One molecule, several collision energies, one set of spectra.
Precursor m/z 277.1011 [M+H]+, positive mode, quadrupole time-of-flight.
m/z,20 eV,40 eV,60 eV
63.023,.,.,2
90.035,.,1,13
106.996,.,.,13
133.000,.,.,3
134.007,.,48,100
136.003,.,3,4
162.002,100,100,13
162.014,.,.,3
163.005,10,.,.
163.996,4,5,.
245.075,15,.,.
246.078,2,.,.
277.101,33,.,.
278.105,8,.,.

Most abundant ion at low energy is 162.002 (C8H4NOS+); at high energy it is 134.007 (C7H4NS+).
{"fragments": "245.075 C13H13N2OS+, 162.002 C8H4NOS+, 134.007 C7H4NS+, 90.035 C6H4N+", "formula": "C14H16N2O2S", "smiles": "COC1CCN(C(=O)c2ccc3ncsc3c2)CC1"}
